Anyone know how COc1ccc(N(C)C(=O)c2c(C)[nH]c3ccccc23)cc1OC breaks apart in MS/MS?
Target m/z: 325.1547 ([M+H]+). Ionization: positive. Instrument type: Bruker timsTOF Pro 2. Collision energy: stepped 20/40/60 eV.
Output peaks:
strong (>30%): 158.0608 [C10H8NO+] 166.0870 [C9H12NO2+] 194.0821 [C10H12NO3+]
medium (5-30%): 77.0386 [C6H5+] 103.0544 122.0605 [C7H8NO+] 130.0657 [C9H8N+] 137.0842 [C8H11NO+] 168.1025 [C9H14NO2+] 325.1553 [C19H21N2O3+]
weak (<5%): 122.0366 [C7H6O2+] 128.0501 [C9H6N+] 136.0760 [C8H10NO+] 138.0680 [C8H10O2+] 150.0555 [C8H8NO2+] 151.0627 [C8H9NO2+]
CCS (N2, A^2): 180.2
